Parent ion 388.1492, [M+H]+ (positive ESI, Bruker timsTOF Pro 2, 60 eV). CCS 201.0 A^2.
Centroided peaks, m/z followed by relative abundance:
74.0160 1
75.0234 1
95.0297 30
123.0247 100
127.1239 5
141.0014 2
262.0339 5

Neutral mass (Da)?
387.1417
Candidate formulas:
C13H22N7O5P (-0.2 ppm), C20H22FN3O2S (+0.6 ppm), C16H22FN3O7 (-5.8 ppm), C25H22ClNO (+7.6 ppm); 110 CHNOPSFCl formulas within 10 ppm
Formula:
C20H22FN3O2S
Translate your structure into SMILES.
Cc1cc(NC(=O)c2cccc(F)c2)sc1C(=O)N1CC2CN(C)CC2C1
